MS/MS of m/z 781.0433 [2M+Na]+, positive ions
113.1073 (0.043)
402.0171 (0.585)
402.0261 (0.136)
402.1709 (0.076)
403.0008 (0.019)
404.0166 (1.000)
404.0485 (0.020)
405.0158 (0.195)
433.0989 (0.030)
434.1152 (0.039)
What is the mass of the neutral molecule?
379.0280
From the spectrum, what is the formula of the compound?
C14H14BrN5O3
Translate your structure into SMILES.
CC(=O)NC(C)(C)c1noc(-c2cc(Br)cc3[nH]c(=O)[nH]c23)n1
Q: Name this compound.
N-{2-[5-(6-bromo-2-oxo-2,3-dihydro-1H-1,3-benzodiazol-4-yl)-1,2,4-oxadiazol-3-yl]propan-2-yl}acetamide
Which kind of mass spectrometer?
Bruker timsTOF Pro 2
CE:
20/40/60 eV combined
